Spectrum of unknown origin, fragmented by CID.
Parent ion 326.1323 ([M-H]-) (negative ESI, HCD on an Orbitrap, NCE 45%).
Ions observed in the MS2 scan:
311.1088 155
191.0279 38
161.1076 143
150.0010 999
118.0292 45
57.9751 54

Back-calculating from [M-H]-, 326.1323 + 1.0073 yields a neutral mass of 327.1396 Da.
21 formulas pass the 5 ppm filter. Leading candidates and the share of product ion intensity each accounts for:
C8H19F2N9OS -1.7 ppm, 27%
C10H17N9O4 -2.4 ppm, 27%
C18H21N3OS -2.9 ppm, 100%
C12H20F3N3O4 -3.1 ppm, 83%
Flag: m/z 57.9751 has no C12H20F3N3O4-derived formula; C18H21N3OS gives CNS-.
Fragment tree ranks C18H21N3OS first (-2.9 ppm, RDBE 10).
Main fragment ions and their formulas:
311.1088 C17H17N3OS-, loss of a methyl radical (CH3)
191.0279 C9H7N2OS-, loss of C9H13N
161.1076 C10H13N2-, loss of C8H7NOS
150.0010 C7H4NOS-, loss of C11H16N2
57.9751 CNS-, loss of C17H20N2O
We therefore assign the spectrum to C1CN(c2ccccc2)CCN1C(=S)Nc1ccc(OC)cc1, a compound of formula C18H21N3OS.
